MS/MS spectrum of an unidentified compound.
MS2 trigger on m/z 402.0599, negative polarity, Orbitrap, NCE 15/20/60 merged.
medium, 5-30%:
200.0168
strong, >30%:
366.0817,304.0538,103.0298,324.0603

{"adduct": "[M+Cl]-", "formula": "C18H14FN5OS", "name": "Atabecestat", "smiles": "CC1(c2cc(NC(=O)c3ccc(C#N)cn3)ccc2F)C=CSC(N)=N1"}
